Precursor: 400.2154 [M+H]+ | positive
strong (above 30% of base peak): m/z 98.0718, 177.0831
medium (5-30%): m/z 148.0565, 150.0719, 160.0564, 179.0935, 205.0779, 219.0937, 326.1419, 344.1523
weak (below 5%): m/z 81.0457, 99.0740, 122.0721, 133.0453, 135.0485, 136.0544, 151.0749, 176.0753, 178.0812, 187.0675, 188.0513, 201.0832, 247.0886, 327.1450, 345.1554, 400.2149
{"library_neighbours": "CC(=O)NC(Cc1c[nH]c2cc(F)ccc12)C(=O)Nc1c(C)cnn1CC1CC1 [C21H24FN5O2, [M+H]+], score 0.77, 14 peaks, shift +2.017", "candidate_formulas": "C18H27F2N5O3 (-0.2 ppm), C21H26FN5O2 (+2.7 ppm), C24H25N5O (+5.5 ppm), C18H32F3NO3S (+6.6 ppm), C15H31ClFN5O4 (+8.2 ppm); 61 CHNOPSFCl formulas within 10 ppm", "formula": "C21H26FN5O2", "fragments": "344.1523 C17H19FN5O2+; 219.0937 C12H12FN2O+; 177.0831 C10H10FN2+; 150.0719 C9H9FN+; 98.0718 C4H8N3+", "smiles": "CC(=O)NC(Cc1c[nH]c2cc(F)ccc12)C(=O)Nc1cc(C)nn1C(C)(C)C", "instrument": "Bruker timsTOF Pro 2", "collision_energy": "20/40/60 eV combined", "ccs": "200.3"}
